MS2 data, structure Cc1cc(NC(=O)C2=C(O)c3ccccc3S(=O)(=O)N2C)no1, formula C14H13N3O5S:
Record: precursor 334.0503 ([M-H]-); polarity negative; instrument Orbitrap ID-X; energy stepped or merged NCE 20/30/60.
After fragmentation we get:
# Large (over 30%)
97.040 131.037 146.060 192.012 210.022 270.087
# Medium (5 to 30%)
95.025 334.049
